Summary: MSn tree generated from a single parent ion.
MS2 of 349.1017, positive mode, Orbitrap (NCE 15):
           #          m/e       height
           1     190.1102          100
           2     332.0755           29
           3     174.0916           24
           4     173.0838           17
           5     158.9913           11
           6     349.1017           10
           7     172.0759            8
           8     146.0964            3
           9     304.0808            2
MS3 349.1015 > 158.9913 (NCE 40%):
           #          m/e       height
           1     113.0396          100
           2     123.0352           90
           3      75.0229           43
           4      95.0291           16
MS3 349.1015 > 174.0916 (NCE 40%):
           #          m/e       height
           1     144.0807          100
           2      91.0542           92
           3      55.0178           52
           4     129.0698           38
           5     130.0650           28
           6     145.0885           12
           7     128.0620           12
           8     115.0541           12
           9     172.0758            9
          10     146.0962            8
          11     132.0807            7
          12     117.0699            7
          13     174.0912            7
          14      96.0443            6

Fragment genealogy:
C17H18FN2O3S+ -(C11H14N2O)-> C6H4FO2S+
C17H18FN2O3S+ -(C6H6FNO2S)-> C11H12NO+
Adduct	[M+H]+
Formula	C17H17FN2O3S
Smiles	O=C1CCC(NS(=O)(=O)c2ccc(F)cc2)C(c2ccccc2)N1
